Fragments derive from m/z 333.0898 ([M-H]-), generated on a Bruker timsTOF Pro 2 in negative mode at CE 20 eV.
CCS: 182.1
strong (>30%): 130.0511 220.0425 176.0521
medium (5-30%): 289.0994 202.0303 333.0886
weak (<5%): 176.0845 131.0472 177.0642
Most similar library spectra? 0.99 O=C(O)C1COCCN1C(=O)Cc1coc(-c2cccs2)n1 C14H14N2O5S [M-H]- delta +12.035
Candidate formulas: C16H15FN2O5 (+1.7 ppm), C17H11FN6O (-2.3 ppm), C19H14F4O (-3.0 ppm), C9H13ClF2N10 (-3.1 ppm), C11H18N4O6S (+7.1 ppm); 92 CHNOPSFCl formulas within 10 ppm
Formula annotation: C16H15FN2O5
Please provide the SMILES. O=C(O)C1COCCN1C(=O)Cc1coc(-c2ccc(F)cc2)n1
